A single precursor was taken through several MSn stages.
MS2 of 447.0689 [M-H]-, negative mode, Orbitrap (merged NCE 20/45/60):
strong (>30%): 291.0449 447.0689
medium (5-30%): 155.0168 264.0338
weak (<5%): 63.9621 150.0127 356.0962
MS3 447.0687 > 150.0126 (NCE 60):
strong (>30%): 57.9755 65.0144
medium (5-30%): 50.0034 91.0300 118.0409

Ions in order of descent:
C21H15N6O2S2- -(C15H11N3O2S)-> C6H4N3S-
Question: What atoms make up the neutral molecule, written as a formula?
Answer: C21H16N6O2S2
Question: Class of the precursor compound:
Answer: Toluenes
Question: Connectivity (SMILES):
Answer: Cc1ccc(S(=O)(=O)Nc2nc3ccccc3nc2Nc2ccc3nsnc3c2)cc1
